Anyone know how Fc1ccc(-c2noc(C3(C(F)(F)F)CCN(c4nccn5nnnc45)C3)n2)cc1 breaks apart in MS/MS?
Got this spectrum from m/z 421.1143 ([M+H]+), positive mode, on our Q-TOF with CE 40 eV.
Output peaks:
229.071:36 210.050:23 209.064:26 189.058:100 163.032:31 137.022:19 135.036:12 121.052:19
